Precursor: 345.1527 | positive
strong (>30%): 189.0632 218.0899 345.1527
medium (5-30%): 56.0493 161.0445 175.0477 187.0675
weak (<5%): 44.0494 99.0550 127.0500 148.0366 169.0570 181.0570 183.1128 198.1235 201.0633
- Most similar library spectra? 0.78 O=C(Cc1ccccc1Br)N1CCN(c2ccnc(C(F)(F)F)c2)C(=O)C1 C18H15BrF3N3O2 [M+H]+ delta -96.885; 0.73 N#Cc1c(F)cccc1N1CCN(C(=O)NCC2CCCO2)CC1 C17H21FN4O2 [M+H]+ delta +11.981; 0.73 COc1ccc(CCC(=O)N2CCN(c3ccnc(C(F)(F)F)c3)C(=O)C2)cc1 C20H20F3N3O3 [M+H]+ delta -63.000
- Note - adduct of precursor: [M+H]+
- Identify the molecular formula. C15H19F3N4O2
- Main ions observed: 218.0899 C9H11F3N3+, 189.0632 C8H8F3N2+, 183.1128 C9H15N2O2+, 175.0477 C7H6F3N2+, 148.0366 C6H5F3N+, 127.0500 C5H7N2O2+, 56.0493 C3H6N+, 44.0494 C2H6N+
- 2D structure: CC(C)CNC(=O)N1CCN(c2ccnc(C(F)(F)F)c2)C(=O)C1
- Instrument: Orbitrap ID-X
- Energy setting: stepped or merged NCE 20/30/60
